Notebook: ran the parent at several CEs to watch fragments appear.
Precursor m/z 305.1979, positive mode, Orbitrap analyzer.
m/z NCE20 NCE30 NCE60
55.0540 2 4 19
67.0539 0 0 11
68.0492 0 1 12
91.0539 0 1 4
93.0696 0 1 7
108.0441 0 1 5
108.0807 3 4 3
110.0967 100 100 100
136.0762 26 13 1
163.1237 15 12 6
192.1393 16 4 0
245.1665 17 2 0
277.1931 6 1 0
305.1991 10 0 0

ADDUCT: [M+H]+
FRAGMENTS: 192.1393 C12H18NO+; 136.0762 C8H10NO+; 110.0967 C7H12N+; 68.0492 C4H6N+; 67.0539 C5H7+; 55.0540 C4H7+
FORMULA: C16H24N4O2
SMILES: COCc1cn(C2CC3CCC(C2)N3C(=O)C2CCC2)nn1
